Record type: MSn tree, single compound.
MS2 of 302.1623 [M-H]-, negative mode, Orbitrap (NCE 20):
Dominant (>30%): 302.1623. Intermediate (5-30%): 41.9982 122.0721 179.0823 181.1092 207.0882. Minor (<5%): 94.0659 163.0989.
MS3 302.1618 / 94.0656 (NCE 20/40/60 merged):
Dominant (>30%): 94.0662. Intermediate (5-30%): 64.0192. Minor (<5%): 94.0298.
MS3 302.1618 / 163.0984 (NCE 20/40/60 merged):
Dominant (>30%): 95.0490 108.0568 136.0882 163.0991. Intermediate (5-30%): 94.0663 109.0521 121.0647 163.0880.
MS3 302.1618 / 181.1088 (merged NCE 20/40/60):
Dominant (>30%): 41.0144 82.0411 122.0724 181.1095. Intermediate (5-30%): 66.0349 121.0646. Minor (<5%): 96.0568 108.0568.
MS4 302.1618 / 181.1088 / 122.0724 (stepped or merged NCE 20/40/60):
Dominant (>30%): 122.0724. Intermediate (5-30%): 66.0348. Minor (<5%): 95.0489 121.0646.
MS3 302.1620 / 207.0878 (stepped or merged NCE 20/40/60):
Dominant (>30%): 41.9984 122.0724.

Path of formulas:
C15H20N5O2-, minus C9H12N4O2 gives C6H8N-
C15H20N5O2-, minus C7H9NO2 gives C8H11N4-
C15H20N5O2-, minus C7H7NO gives C8H13N4O-, minus C2H5NO gives C6H8N3-
C15H20N5O2-, minus C6H9N gives C9H11N4O2-
formula	C15H21N5O2
smiles	Cc1cc(C)c(C(=O)NCC2CCC(c3n[nH]c(C)n3)O2)[nH]1
